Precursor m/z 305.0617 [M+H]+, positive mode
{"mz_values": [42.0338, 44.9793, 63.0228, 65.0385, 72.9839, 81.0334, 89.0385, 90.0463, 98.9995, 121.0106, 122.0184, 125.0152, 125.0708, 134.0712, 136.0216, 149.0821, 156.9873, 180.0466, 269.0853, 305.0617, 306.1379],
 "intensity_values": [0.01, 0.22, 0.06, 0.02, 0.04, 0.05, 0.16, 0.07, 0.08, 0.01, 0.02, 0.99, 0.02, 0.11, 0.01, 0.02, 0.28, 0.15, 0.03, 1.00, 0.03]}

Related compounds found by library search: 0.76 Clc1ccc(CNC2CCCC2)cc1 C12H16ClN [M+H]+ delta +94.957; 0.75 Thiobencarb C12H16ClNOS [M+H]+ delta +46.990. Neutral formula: C14H13ClN4S. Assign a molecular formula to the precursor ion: C14H14ClN4S+. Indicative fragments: 125.0152 = chlorobenzyl. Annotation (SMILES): Cc1cc(C)n2c(SCc3ccccc3Cl)nnc2n1. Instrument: Orbitrap ID-X, MSn scans merged into one pseudo-MS2. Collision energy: stepped or merged NCE 20/40/45/60.
